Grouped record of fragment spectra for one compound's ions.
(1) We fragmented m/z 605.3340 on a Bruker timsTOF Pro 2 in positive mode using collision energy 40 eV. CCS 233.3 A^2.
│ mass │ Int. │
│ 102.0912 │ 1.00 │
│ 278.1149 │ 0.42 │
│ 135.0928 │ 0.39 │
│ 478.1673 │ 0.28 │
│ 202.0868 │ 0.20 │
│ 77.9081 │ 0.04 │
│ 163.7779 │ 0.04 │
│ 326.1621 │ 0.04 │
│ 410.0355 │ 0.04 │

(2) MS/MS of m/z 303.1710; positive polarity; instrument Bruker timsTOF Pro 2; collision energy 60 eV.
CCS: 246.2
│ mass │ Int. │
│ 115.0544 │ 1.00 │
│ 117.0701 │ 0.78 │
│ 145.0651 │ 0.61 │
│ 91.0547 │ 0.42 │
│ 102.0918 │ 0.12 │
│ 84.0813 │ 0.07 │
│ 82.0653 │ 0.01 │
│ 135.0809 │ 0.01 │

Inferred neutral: 302.1634 from 605.3340 as [2M+H]+; 302.1637 from 303.1710 as [M+H]+
formula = C17H22N2O3
fragments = from the [2M+H]+ precursor, 202.0868 C12H12NO2+; 102.0912 C5H12NO+
smiles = C1C(CO)CCN1C(=O)CNC(=O)c1ccc2c(c1)CCC2
